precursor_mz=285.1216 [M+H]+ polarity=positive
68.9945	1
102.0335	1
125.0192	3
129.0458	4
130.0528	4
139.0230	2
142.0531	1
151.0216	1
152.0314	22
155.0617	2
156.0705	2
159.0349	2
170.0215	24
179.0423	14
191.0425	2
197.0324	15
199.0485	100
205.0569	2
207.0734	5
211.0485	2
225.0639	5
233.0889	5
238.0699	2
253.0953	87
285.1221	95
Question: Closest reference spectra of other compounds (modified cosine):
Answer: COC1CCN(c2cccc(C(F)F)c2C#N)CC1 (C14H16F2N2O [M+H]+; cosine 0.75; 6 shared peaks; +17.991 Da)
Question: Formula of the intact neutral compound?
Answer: C14H15F3N2O
Question: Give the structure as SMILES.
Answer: FC(F)(F)c1cc(N2CCC(OC)CC2)ccc1C#N
Question: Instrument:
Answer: Bruker timsTOF Pro 2
Question: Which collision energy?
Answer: stepped 20/40/60 eV
Question: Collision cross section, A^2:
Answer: 164.2
